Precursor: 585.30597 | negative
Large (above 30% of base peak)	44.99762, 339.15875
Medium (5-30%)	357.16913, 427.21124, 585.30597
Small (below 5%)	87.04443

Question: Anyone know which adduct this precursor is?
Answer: [M+HCOO]-
Question: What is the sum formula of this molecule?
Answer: C32H44O7
Question: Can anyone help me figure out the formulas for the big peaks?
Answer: 427.21124 C25H31O6-, 339.15875 C21H23O4-, 44.99762 CHO2-
Question: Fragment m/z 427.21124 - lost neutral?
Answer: C8H14O3
Question: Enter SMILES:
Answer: CC(C)C(=O)OCC(=O)C12OC(C3CCCCC3)OC1CC1C3CCC4=CC(=O)C=CC4(C)C3C(O)CC12C
Question: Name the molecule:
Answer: Ciclesonide
Question: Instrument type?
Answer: Orbitrap ID-X
Question: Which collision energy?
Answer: NCE 15
